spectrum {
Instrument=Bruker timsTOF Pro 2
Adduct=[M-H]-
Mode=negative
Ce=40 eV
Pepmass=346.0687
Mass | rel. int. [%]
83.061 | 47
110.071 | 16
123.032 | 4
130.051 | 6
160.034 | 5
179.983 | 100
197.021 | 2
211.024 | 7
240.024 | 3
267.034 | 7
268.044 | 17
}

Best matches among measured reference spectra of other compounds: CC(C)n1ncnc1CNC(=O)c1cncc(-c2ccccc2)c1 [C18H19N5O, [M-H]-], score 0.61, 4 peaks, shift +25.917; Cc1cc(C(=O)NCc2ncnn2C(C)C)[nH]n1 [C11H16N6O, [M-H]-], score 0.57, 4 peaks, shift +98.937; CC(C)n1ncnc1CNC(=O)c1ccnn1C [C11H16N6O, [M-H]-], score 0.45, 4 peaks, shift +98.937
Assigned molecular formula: C13H13ClF3N5O
Fragmentation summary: 267.034 C10H7ClFN5O-, 179.983 C6H2ClF3N-, 110.071 C5H8N3-
Substructures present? amide, pyridine, trifluoromethyl, aryl chloride
Elucidated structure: CC(C)n1ncnc1CNC(=O)c1ncc(C(F)(F)F)cc1Cl
